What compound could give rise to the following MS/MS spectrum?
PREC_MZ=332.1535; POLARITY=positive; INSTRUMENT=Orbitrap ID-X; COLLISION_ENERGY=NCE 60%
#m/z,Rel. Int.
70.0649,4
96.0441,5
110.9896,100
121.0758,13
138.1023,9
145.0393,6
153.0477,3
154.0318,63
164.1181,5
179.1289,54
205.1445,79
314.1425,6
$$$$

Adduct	[M+H]+
Formula	C16H21N5OS
Smiles	Cc1nc(NCCNC(=O)c2cccs2)cc(N2CCCC2)n1
